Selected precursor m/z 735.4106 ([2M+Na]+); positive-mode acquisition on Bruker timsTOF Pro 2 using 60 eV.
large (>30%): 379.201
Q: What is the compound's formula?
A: C21H28N2O3
